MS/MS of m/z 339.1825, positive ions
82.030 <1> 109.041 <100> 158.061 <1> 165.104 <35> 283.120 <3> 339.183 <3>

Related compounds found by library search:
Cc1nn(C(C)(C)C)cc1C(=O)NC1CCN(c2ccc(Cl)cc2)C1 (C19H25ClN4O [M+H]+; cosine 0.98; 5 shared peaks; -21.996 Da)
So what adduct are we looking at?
[M+H]+
What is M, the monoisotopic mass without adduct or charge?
338.1743
What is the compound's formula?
C19H22N4O2
Main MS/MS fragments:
165.104 C9H13N2O+; 109.041 C5H5N2O+
Best-matching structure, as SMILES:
c1ccccc1-c1cnc(CNC(=O)c2cnn(C(C)(C)C)c2C)o1
Which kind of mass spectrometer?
Bruker timsTOF Pro 2
CE:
20/40/60 eV combined
CCS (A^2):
192.4
